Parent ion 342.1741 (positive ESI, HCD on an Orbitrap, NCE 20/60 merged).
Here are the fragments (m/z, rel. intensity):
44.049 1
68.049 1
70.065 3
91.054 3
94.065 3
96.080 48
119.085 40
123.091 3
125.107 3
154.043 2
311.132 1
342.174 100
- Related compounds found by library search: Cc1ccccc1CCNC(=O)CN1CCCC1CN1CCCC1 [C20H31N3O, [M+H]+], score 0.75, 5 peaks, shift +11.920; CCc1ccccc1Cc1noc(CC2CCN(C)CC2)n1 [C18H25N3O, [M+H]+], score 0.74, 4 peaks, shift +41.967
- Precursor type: [M+H]+
- Chemical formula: C18H23N5S
- PRECURSOR_FORMULA: C18H24N5S+
- Ring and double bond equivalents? 10
- Output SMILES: Cc1ccc(Cc2nn3c(C4CCN(C)CC4)nnc3s2)cc1C
